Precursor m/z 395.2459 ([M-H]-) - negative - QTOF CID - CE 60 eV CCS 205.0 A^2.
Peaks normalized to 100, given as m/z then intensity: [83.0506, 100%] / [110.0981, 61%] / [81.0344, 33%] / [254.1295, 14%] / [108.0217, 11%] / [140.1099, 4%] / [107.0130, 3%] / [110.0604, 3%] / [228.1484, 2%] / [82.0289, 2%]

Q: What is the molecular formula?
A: C23H32N4O2
Q: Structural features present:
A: urea, benzene ring, pyrazole
Q: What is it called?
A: N-{1-[(4-tert-butylphenyl)methyl]-1H-pyrazol-5-yl}-6-oxa-9-azaspiro[3.6]decane-9-carboxamide
Q: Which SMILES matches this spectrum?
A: CC(C)(C)c1ccc(Cn2nccc2NC(=O)N2CCOCC3(CCC3)C2)cc1
